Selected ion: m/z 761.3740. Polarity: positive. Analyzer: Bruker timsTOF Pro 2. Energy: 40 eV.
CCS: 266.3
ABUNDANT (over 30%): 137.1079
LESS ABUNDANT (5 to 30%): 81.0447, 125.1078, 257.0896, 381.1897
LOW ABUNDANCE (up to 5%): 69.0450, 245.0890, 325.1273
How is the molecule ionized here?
[2M+H]+
Q: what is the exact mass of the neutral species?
380.1824
Formula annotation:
C19H23F3N4O
What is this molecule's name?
3-{[(1-tert-butyl-1H-pyrazol-4-yl)methyl]amino}-1-[2-(trifluoromethyl)phenyl]pyrrolidin-2-one
Structure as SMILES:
CC(C)(C)n1cc(CNC2CCN(c3ccccc3C(F)(F)F)C2=O)cn1
